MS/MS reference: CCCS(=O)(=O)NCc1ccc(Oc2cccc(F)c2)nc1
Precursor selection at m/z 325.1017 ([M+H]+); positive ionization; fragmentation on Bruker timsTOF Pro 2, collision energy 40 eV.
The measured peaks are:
s 30-100%: [189.059 / 217.078 [C12H10FN2O+] / 123.056 [C6H7N2O+] / 219.093 [C12H12FN2O+] / 202.067 [C12H9FNO+]]
m 5-30%: [325.102 [C15H18FN2O3S+] / 161.064 / 174.072 [C11H9FN+]]
w 0-5%: [108.044 [C6H6NO+] / 188.051 [C11H7FNO+] / 107.061 [C6H7N2+] / 112.032 [C6H5FO+] / 78.034 [C5H4N+] / 80.049 [C5H6N+] / 122.042 / 135.048]
CCS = 178.6
